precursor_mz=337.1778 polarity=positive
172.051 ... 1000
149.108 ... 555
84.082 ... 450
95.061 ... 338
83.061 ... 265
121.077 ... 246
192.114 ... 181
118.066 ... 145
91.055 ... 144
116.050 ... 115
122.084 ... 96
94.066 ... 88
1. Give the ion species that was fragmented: [M+H]+
2. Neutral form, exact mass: 336.1699
3. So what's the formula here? C18H20N6O
4. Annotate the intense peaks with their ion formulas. 172.051 C9H6N3O+, 149.108 C9H13N2+, 95.061 C5H7N2+, 84.082 C5H10N+, 83.061 C4H7N2+
5. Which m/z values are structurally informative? 84.082 = tetrahydropyridinium (piperidine type)
6. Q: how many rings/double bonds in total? 12
7. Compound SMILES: Cn1nccc1C1CCCCN1C(=O)c1nn[nH]c1-c1ccccc1
8. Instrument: Bruker timsTOF Pro 2
9. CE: 40 eV
10. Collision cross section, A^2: 181.9
